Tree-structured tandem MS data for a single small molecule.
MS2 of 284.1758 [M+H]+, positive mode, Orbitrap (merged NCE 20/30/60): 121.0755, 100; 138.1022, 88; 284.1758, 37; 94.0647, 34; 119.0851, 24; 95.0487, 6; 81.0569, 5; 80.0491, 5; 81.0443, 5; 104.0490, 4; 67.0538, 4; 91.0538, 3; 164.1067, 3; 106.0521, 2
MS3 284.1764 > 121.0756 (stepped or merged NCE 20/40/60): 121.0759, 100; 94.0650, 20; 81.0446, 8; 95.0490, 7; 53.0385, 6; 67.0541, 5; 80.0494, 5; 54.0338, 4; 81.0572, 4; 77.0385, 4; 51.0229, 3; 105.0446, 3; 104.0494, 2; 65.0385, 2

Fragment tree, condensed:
C17H22N3O+ -(C10H13NO)-> C7H9N2+
Formula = C17H21N3O
Smiles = C1c2cn[nH]c2CCC1NC(=O)Cc1cccc(CC)c1
